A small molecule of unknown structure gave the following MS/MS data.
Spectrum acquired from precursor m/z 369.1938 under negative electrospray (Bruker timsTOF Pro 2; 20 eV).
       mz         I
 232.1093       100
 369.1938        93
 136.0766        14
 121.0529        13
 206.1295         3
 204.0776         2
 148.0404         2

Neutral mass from [M-H]-: 369.1938 + 1.0073 = 370.2011 Da.
Considering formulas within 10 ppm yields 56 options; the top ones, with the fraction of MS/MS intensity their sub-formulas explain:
C13H26N10OS -0.3 ppm, 100%
C17H27FN4O4 -1.5 ppm, 100%
C20H26N4O3 +1.6 ppm, 100%
Candidate C20H26N4O3 preferred (+1.6 ppm, RDBE 10); candidates such as C13H26N10OS achieve the same coverage only with more heteroatom kinds.
With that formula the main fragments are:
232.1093 C12H14N3O2-, loss of C8H11NO
206.1295 C11H16N3O-, loss of C9H9NO2
136.0766 C8H10NO-, loss of C12H15N3O2
Result: 1-(3-ethyl-1-methyl-1H-pyrazole-4-carbonyl)-N-(2-methoxy-5-methylphenyl)pyrrolidine-2-carboxamide | C20H26N4O3 | c1cc(OC)c(NC(=O)C2CCCN2C(=O)c2cn(C)nc2CC)cc1C
